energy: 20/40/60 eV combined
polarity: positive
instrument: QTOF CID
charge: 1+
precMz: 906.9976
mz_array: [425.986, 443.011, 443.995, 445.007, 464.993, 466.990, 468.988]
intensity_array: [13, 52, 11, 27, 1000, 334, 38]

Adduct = [2M+Na]+
Formula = C15H14ClF3N2O4S2
